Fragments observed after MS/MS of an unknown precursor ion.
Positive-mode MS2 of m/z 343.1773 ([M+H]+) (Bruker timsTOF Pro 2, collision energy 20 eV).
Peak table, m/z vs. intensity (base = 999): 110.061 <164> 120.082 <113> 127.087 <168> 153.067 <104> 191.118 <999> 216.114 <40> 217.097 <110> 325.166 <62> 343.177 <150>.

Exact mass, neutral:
342.1692
Which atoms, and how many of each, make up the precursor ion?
C18H23N4O3+
Which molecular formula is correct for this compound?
C18H22N4O3
Degree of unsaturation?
10
What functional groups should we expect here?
lactam; urea; benzene ring
Structure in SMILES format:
Cc1nc(CNC(=O)NC2CC(C)N(c3ccccc3)C2=O)oc1C
Known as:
1-[(4,5-dimethyl-1,3-oxazol-2-yl)methyl]-3-(5-methyl-2-oxo-1-phenylpyrrolidin-3-yl)urea
